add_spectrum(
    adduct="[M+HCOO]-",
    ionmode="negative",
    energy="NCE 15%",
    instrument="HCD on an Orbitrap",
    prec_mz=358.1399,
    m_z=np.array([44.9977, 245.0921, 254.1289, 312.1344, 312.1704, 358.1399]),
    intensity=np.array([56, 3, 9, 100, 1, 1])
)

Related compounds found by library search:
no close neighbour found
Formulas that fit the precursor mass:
C17H19N3O3 (-3.0 ppm), C10H24FN5OS2 (+3.4 ppm), C15H18F3N3O (+4.8 ppm); 17 CHNOPSFCl formulas within 5 ppm
Molecular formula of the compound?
C17H19N3O3
Neutral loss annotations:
CH2O2 (formic acid from the adduct) to 312.1344
Structure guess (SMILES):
O=C(COc1ccc2c(c1)NC(=O)CC2)NCCn1cccc1
